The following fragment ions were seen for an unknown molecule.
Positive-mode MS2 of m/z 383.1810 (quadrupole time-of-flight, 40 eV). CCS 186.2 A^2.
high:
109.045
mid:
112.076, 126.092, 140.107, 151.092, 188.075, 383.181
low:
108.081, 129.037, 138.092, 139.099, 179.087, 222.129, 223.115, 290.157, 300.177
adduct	[M+H]+
neutral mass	382.1726
precursor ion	C19H28FN2O3S+
fragments	151.092 C10H12F+, 140.107 C8H14NO+, 126.092 C7H12NO+, 112.076 C6H10NO+, 109.045 C7H6F+
diagnostic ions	109.045 = fluorobenzyl
formula	C19H27FN2O3S
rdbe	7
groups	amide; benzene ring; morpholine; aryl fluoride
smiles	C1CS(=N)(=O)CCC12CN(C(=O)C(C)CCc1cccc(F)c1)CCO2
